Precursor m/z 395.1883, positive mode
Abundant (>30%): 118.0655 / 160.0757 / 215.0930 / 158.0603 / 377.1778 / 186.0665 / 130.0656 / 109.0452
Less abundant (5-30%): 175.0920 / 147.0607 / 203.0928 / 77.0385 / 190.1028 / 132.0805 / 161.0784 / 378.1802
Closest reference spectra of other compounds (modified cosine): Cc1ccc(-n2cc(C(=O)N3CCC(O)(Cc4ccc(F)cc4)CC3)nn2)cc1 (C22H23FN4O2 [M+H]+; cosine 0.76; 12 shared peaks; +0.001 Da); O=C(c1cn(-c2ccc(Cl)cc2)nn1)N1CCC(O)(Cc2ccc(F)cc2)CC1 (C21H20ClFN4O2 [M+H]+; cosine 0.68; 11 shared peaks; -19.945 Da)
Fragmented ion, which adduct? [M+H]+
Possible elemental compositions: C22H23FN4O2 (+1.3 ppm), C24H26O5 (+7.6 ppm), C11H29Cl2FN8O2 (+9.1 ppm); 99 CHNOPSFCl formulas within 10 ppm
Assigned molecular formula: C22H23FN4O2
RDBE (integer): 13
Tentative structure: c1(C(=O)N2CCC(O)(Cc3cccc(F)c3)CC2)nnn(-c2ccccc2)c1C
Compound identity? 4-[(3-fluorophenyl)methyl]-1-(5-methyl-1-phenyl-1H-1,2,3-triazole-4-carbonyl)piperidin-4-ol
Instrument: Bruker timsTOF Pro 2
Collision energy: 20/40/60 eV combined
CCS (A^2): 200.2
